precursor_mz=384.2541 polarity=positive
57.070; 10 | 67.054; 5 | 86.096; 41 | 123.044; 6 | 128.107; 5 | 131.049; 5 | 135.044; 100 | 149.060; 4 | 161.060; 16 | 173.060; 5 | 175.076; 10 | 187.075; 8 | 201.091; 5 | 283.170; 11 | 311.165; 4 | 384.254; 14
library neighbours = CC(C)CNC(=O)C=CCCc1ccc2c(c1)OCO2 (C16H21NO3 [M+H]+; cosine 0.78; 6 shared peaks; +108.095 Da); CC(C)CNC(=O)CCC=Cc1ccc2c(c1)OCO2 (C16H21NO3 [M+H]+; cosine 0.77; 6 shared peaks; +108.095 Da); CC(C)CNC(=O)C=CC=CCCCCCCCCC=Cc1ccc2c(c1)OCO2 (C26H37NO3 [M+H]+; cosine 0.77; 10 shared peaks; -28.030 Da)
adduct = [M+H]+
neutral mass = 383.2460
formula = C24H33NO3
class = Organoheterocyclic compounds / Benzodioxoles
smiles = CC(C)CNC(=O)C=CC=CCCCCCCC=Cc1ccc2c(c1)OCO2
name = guineensine
instrument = Orbitrap ID-X
collision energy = 30% (normalized)
